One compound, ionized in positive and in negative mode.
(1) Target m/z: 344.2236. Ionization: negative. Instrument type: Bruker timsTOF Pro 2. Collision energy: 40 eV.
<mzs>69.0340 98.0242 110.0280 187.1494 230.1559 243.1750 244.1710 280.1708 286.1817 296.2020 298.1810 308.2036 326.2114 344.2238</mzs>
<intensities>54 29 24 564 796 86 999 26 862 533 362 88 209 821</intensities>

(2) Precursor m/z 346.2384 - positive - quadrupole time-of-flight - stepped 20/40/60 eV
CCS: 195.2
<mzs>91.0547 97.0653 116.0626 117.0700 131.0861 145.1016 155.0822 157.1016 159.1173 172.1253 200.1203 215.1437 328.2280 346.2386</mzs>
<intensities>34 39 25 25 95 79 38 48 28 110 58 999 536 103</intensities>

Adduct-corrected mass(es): 345.2309 from 344.2236 as [M-H]-; 345.2311 from 346.2384 as [M+H]+.
Formula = C21H31NO3
Fragments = from the [M-H]- precursor, 296.2020 C20H26NO-, 286.1817 C18H24NO2-, 244.1710 C16H22NO-, 230.1559 C15H20NO-, 187.1494 C14H19-
Smiles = C1CC(C)(C)c2cc(C(=O)NCC3(O)CCOCC3)ccc2C1(C)C
Name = N-[(4-hydroxyoxan-4-yl)methyl]-5,5,8,8-tetramethyl-5,6,7,8-tetrahydronaphthalene-2-carboxamide
